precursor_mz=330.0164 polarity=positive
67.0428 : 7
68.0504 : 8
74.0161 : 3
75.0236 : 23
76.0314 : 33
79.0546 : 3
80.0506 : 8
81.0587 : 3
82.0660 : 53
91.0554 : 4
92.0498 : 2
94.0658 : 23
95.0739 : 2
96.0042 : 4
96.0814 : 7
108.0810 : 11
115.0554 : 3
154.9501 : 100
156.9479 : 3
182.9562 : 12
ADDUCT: [M+H-H2O]+
FORMULA: C13H18BrNO3S
FRAGMENTS: 154.9501 C6H4Br+, 82.0660 C5H8N+, 76.0314 C6H4+
RDBE: 5
SMILES: CC(C)(O)CN(C1CC1)S(=O)(=O)c1ccccc1Br
INSTRUMENT: Bruker timsTOF Pro 2
COLLISION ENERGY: 60 eV
CCS: 152.6
